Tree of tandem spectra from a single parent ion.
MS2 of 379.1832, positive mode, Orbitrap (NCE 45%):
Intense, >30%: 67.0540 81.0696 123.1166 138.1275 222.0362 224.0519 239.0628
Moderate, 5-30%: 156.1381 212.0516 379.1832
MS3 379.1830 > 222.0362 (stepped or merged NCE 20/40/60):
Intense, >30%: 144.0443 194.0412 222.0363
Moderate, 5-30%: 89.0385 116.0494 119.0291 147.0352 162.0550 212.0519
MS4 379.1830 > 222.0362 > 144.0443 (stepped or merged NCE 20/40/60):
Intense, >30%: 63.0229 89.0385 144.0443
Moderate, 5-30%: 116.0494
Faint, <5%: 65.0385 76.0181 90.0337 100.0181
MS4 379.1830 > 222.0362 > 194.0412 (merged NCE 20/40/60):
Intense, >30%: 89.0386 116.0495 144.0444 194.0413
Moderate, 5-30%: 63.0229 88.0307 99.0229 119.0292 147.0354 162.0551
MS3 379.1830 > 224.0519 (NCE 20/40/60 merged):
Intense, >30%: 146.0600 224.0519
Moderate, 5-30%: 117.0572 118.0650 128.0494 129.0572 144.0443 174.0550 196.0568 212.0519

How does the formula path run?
C20H25F2N2O3+ -(C9H19NO)-> C11H6F2NO2+ -(C2F2O)-> C9H6NO+
C20H25F2N2O3+ -(C9H19NO)-> C11H6F2NO2+ -(CO)-> C10H6F2NO+
C20H25F2N2O3+ -(C9H17NO)-> C11H8F2NO2+
Determine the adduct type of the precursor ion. [M+H]+
What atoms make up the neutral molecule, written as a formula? C20H24F2N2O3
Name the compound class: Organoheterocyclic compounds > Quinolines and derivatives > Quinoline carboxamides
Chemical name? HPGDS inhibitor 2
Proposed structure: CC(C)(O)C1CCC(NC(=O)c2cnc3cc(OC(F)F)ccc3c2)CC1
